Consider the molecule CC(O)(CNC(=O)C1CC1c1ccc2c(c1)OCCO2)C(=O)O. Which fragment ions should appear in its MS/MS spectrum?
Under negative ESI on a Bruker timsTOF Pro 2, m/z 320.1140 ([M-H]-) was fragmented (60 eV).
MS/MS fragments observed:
- ++ [5-30%]: 68.998, 129.034, 131.050, 145.031, 146.036, 175.039
- +++ [>30%]: 77.039, 91.055, 105.034, 119.050, 121.029, 147.045
Collision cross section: 187.1
